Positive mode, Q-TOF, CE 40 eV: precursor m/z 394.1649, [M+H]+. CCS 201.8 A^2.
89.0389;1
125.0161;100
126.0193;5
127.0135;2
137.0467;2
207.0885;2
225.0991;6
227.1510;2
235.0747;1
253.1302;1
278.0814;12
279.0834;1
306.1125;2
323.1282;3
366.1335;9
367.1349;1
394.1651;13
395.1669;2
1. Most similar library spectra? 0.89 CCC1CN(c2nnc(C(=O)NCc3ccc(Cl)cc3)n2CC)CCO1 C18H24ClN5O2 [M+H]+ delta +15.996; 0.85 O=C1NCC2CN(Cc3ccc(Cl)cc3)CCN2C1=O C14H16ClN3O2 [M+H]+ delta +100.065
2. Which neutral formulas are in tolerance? C18H24ClN5O3 (+2.2 ppm), C13H22ClF2N9O (-7.0 ppm), C17H21F2N7S (+7.4 ppm); 110 CHNOPSFCl formulas within 10 ppm
3. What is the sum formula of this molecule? C18H24ClN5O3
4. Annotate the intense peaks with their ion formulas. 366.1335 C16H21ClN5O3+; 225.0991 C9H13N4O3+; 125.0161 C7H6Cl+
5. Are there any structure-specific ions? 125.0161 = chlorobenzyl
6. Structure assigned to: N-[(4-chlorophenyl)methyl]-5-{[(1,4-dioxan-2-yl)methyl](methyl)amino}-4-ethyl-4H-1,2,4-triazole-3-carboxamide
7. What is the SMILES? CCn1c(C(=O)NCc2ccc(Cl)cc2)nnc1N(C)CC1COCCO1
